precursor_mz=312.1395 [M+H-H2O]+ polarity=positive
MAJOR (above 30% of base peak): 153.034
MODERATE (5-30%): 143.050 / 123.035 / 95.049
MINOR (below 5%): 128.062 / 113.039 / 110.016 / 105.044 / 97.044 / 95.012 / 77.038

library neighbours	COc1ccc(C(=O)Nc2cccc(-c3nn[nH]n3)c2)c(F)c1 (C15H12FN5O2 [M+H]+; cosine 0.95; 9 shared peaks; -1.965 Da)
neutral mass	329.1427
formula	C19H20FNO3
diagnostic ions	77.038 = phenyl
smiles	OC(CNC(=O)c1ccc(OC)c(F)c1)(c1ccccc1)C1CC1
instrument	Orbitrap ID-X
collision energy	NCE 60%
